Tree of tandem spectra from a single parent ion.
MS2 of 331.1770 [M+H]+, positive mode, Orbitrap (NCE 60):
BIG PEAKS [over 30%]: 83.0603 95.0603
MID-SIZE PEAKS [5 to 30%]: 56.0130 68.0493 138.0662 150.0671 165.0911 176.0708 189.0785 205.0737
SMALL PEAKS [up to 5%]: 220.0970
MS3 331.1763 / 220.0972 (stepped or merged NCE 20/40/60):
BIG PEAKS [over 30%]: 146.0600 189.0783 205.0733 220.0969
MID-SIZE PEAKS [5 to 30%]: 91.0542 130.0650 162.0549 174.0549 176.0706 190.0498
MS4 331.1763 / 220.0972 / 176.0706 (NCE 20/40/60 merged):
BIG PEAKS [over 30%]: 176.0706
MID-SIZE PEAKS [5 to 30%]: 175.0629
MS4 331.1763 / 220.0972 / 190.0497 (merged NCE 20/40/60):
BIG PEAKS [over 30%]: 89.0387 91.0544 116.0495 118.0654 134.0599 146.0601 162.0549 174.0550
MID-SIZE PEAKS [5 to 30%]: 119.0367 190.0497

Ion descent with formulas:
C17H23N4O3+, minus C5H9N3 gives C12H14NO3+, minus C2H4O gives C10H10NO2+
C17H23N4O3+, minus C5H9N3 gives C12H14NO3+, minus C2H6 gives C10H8NO3+
1. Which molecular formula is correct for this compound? C17H22N4O3
2. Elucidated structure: c12cc(OC)c(OC)cc1CCN(C(=O)NCc1cn[nH]c1C)C2
